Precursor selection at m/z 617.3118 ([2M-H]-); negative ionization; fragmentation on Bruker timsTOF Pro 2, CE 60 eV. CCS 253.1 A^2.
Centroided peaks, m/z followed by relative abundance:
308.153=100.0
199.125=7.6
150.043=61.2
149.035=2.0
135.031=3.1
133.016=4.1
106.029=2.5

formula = C17H19N5O
smiles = CC(C)c1ccc2c(c1)C(Nc1nc(=O)c3cn[nH]c3[nH]1)CC2
